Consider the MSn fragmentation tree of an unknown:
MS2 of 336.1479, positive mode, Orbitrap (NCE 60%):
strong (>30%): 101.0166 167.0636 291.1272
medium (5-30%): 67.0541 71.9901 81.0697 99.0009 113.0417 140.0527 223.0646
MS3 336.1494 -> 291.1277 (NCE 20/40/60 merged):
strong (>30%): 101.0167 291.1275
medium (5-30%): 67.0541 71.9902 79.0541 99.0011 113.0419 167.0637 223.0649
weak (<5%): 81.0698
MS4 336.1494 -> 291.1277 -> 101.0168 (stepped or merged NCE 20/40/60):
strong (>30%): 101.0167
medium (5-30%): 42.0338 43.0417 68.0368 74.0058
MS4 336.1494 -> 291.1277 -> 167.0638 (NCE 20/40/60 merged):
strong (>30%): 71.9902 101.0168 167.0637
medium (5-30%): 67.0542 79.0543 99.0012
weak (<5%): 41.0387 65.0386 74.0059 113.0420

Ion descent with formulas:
C15H22N5O2S+ -(CH3NO)-> C14H19N4OS+
Which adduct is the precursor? [M+H]+. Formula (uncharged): C15H21N5O2S. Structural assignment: NC(=O)C1(O)CCN(c2nn3cc(C4CCCC4)nc3s2)CC1.
